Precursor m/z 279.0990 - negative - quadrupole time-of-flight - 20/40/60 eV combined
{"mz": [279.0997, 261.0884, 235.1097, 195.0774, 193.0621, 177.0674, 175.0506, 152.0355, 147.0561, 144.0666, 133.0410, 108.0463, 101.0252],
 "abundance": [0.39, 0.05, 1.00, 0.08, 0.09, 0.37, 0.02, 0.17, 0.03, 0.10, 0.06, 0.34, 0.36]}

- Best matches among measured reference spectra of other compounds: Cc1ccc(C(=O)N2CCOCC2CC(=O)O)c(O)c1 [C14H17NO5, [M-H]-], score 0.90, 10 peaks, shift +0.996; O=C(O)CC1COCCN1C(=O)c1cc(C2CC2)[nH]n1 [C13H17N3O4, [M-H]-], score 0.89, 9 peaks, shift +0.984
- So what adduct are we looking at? [M-H]-
- Candidate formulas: C13H16N2O5 (+1.3 ppm), C11H18F2N2O2S (+2.0 ppm), C10H17FN2O6 (-2.8 ppm), C16H21ClS (+3.7 ppm), C12H21ClO5 (-5.3 ppm); 25 CHNOPSFCl formulas within 10 ppm
- Formula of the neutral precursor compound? C13H16N2O5
- Major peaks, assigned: 235.1097 C12H15N2O3-, 195.0774 C9H11N2O3-, 193.0621 C9H9N2O3-, 177.0674 C9H9N2O2-, 152.0355 C7H6NO3-, 144.0666 C6H10NO3-, 108.0463 C6H6NO-, 101.0252 C4H5O3-
- Propose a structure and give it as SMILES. Cc1ccc(C(=O)N2CCOCC2CC(=O)O)c(=O)[nH]1
